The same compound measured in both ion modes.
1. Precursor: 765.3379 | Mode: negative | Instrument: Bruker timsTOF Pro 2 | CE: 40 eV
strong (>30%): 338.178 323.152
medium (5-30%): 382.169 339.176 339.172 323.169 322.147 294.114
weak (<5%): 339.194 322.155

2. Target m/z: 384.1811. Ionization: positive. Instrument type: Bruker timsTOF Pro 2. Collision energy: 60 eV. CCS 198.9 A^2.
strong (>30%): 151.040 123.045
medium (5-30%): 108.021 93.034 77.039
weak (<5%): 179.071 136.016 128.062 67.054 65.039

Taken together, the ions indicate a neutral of 383.1726 from 765.3379 as [2M-H]-; 383.1738 from 384.1811 as [M+H]+.
Predicted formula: C22H25NO5. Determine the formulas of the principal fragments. from the [M+H]+ precursor, 151.040 C8H7O3+, 123.045 C7H7O2+, 108.021 C6H4O2+, 93.034 C6H5O+, 77.039 C6H5+. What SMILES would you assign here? CCOc1ccc(C(=O)N2CCC(C(=O)O)(c3ccccc3)CC2)cc1OC.
